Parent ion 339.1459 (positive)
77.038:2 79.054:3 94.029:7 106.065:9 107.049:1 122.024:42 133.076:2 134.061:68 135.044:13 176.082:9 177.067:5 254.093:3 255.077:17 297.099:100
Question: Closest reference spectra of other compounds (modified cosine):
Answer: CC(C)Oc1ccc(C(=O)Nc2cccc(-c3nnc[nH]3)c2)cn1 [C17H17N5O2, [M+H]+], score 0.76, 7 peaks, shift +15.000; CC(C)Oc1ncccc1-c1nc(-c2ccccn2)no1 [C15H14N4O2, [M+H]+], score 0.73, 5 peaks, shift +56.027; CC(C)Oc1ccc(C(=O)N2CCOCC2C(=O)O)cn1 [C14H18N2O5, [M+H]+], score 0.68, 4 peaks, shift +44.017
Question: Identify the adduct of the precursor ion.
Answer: [M+H]+
Question: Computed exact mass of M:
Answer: 338.1379
Question: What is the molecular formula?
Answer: C18H18N4O3
Question: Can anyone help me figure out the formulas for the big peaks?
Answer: 297.099 C15H13N4O3+, 177.067 C9H9N2O2+, 176.082 C9H10N3O+, 135.044 C8H7O2+, 134.061 C8H8NO+, 122.024 C6H4NO2+, 106.065 C7H8N+, 94.029 C5H4NO+
Question: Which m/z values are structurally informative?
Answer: 77.038 = phenyl
Question: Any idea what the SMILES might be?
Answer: Cc1cc(-c2nnco2)ccc1NC(=O)c1ccc(OC(C)C)nc1
Question: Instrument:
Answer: Bruker timsTOF Pro 2
Question: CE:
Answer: 20/40/60 eV combined
Question: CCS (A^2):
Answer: 189.6
